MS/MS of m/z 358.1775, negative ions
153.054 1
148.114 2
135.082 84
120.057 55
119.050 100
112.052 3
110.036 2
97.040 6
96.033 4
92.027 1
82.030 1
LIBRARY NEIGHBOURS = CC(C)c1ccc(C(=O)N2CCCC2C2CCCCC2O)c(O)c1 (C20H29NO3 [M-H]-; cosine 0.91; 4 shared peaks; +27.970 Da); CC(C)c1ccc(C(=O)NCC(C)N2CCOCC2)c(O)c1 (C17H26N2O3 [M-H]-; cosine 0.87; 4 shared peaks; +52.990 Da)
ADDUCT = [M-H]-
NEUTRAL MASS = 359.1845
CANDIDATE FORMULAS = C19H25N3O4 (+0.8 ppm), C11H29N5O6S (+2.6 ppm), C17H30NO5P (-3.9 ppm), C10H24F3N9S (+5.6 ppm), C11H26FN5O7 (+8.8 ppm); 49 CHNOPSFCl formulas within 10 ppm
FORMULA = C19H25N3O4
SMILES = CC(Oc1cccc(C(C)C)c1)C(=O)N(C)CC(=O)Nc1cc(C)on1
INSTRUMENT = Bruker timsTOF Pro 2
COLLISION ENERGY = 60 eV
CCS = 189.8
